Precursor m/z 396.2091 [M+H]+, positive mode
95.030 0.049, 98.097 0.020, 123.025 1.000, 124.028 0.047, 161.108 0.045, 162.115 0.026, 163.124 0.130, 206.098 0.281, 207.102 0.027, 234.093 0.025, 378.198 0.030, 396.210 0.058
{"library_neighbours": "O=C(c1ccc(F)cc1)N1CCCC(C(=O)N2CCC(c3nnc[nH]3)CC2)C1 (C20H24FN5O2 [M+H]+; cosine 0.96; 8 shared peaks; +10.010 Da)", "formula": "C23H26FN3O2", "smiles": "O=C(Nc1ccccc1N1CCCC1)C1CCN(C(=O)c2ccc(F)cc2)CC1", "name": "1-(4-fluorobenzoyl)-N-[2-(pyrrolidin-1-yl)phenyl]piperidine-4-carboxamide", "instrument": "Bruker timsTOF Pro 2", "collision_energy": "40 eV", "ccs": "188.6"}
